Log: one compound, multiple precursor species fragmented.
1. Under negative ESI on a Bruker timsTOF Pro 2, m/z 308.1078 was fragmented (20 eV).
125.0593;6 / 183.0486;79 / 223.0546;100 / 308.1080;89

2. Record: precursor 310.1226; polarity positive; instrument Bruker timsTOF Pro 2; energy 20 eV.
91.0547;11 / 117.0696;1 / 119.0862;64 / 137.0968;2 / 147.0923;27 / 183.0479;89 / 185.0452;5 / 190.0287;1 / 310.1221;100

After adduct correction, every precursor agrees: 309.1151 from 308.1078 as [M-H]-, 309.1153 from 310.1226 as [M+H]+.
Formula	C14H19N3O3S
Fragments	from the [M+H]+ precursor, 183.0479 C9H11O2S+, 119.0862 C9H11+, 91.0547 C7H7+
Smiles	o1c(CCC)nnc1NS(=O)(=O)c1ccc(CCC)cc1
